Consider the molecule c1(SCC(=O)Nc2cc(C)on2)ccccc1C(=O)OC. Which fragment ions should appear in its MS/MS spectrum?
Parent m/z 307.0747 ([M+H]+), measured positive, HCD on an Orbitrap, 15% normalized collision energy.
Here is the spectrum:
99.055 100 C4H7N2O+
111.055 7 C5H7N2O+
167.016 13 C8H7O2S+
181.032 31 C9H9O2S+
231.059 41 C12H11N2OS+
233.038 34 C11H9N2O2S+
275.049 23 C13H11N2O3S+
307.075 9 C14H15N2O4S+
